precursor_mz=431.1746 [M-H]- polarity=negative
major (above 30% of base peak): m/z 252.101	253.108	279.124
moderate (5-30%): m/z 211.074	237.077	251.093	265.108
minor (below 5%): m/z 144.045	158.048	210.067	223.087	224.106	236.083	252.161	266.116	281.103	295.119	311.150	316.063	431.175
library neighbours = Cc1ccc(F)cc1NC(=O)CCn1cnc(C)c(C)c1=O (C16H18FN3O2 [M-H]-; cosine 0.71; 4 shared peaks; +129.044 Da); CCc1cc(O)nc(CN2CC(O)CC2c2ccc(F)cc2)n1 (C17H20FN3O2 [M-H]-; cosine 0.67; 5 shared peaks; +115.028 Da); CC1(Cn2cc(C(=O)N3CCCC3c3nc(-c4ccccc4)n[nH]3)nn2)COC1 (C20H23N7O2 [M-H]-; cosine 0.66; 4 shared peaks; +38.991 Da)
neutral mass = 432.1831
formula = C21H28N4O4S
smiles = COCCOc1cc2nccc(Nc3n[nH]c(C)c3C)c2cc1S(=O)(=O)C(C)(C)C
name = RIP2 kinase inhibitor 2
instrument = Orbitrap ID-X
collision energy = 45% (normalized)
